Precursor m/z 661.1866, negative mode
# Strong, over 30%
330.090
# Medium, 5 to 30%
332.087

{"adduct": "[2M-H]-", "neutral_mass": "331.0975", "formula": "C18H18ClNO3", "fragments": "330.090 C18H17ClNO3-", "instrument": "Bruker timsTOF Pro 2", "collision_energy": "20 eV", "ccs": "238.9"}
